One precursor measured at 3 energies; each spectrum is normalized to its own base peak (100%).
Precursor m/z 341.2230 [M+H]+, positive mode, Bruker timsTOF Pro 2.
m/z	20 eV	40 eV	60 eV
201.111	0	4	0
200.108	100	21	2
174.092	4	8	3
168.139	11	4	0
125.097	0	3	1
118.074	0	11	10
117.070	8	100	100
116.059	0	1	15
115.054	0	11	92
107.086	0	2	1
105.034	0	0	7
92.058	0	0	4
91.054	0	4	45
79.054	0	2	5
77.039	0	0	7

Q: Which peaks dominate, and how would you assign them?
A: 200.108 C13H14NO+, 168.139 C10H18NO+, 91.054 C7H7+
Q: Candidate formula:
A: C21H28N2O2
Q: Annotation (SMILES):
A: CCc1nc(C(C)NC2CCCC3OCCC23)oc1-c1ccccc1
